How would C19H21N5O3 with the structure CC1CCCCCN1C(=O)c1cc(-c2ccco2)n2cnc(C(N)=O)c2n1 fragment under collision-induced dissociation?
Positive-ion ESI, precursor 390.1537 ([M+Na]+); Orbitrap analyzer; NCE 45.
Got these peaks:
(55.0540,41.1); (95.0850,19.4); (251.0539,17.2); (390.1536,100.0)
